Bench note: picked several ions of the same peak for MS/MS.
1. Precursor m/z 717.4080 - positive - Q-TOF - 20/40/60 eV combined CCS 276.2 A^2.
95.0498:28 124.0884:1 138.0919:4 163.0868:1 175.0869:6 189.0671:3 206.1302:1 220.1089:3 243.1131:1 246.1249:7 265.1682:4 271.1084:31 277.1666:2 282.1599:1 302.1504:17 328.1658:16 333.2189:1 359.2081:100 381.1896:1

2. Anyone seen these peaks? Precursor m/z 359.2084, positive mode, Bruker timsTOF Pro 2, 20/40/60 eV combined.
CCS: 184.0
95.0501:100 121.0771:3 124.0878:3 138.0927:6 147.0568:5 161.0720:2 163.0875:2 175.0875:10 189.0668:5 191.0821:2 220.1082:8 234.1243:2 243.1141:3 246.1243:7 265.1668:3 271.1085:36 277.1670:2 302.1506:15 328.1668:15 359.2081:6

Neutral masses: 358.2004 from 717.4080 as [2M+H]+; 358.2011 from 359.2084 as [M+H]+.
- Identify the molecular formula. C19H26N4O3
- Can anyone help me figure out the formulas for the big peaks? from the [2M+H]+ precursor, 359.2081 C19H27N4O3+; 328.1658 C18H22N3O3+; 302.1504 C16H20N3O3+; 246.1249 C13H16N3O2+; 95.0498 C6H7O+
- Compound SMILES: O=C(C1CCC(=O)N(C)C1c1ccnn1C)N(CC)Cc1occc1C
